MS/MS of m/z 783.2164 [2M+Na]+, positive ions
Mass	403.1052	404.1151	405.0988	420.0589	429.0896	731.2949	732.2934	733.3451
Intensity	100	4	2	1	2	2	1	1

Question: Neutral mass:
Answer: 380.1154
Question: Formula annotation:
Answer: C16H20N4O5S
Question: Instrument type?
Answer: Bruker timsTOF Pro 2
Question: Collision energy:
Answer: 20 eV
Question: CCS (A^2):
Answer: 263.7
